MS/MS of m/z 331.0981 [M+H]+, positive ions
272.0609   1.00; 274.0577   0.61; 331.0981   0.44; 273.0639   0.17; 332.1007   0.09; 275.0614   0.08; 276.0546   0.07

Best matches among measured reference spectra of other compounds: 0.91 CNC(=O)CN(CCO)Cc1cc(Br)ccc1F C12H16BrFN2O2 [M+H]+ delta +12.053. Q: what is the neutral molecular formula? C15H20Cl2N2O2. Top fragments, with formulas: 272.0609 C13H16Cl2NO+. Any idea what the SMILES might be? CNC(=O)C1CCCCN1CCOc1cc(Cl)cc(Cl)c1. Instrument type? Bruker timsTOF Pro 2. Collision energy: 20 eV. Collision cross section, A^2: 179.5.
